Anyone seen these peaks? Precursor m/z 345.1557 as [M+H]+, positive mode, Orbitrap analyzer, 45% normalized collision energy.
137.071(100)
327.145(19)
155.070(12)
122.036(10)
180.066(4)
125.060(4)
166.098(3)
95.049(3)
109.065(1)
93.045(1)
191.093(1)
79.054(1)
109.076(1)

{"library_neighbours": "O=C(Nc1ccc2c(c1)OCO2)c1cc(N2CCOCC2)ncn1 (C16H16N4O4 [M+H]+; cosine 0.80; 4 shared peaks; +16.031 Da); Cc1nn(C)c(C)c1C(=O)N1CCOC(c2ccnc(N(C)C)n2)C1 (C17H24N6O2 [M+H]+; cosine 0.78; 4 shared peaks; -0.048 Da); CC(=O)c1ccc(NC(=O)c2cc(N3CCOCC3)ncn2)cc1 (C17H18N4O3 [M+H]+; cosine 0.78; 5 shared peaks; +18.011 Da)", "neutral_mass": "344.1485", "candidate_formulas": "C17H20N4O4 (-0.1 ppm), C12H21ClN8O2 (+2.4 ppm), C14H21FN4O5 (-3.4 ppm); 32 CHNOPSFCl formulas within 5 ppm", "formula": "C17H20N4O4", "precursor_ion": "C17H21N4O4+", "smiles": "COc1cc(NC(=O)c2cc(N3CCOCC3)ncn2)cc(OC)c1"}
